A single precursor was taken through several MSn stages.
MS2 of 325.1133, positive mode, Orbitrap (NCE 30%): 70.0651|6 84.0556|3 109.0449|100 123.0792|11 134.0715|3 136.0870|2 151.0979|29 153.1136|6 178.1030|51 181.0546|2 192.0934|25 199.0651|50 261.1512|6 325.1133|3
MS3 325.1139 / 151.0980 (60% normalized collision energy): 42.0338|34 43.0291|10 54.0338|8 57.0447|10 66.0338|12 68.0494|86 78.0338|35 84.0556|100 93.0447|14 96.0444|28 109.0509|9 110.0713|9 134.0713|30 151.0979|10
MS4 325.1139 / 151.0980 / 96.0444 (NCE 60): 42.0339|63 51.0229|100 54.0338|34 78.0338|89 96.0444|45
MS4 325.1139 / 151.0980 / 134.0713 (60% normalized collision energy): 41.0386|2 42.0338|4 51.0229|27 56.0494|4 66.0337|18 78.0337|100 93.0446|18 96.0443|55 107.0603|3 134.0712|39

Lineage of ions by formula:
C14H18FN4O2S+, minus C7H7FO2S gives C7H11N4+, minus H3N gives C7H8N3+
ADDUCT: [M+H]+
FORMULA: C14H17FN4O2S
SMILES: Cc1nc(C2CCCN2S(=O)(=O)Cc2cccc(F)c2)n[nH]1
NAME: 3-{1-[(3-FLUOROPHENYL)METHANESULFONYL]PYRROLIDIN-2-YL}-5-METHYL-4H-1,2,4-TRIAZOLE
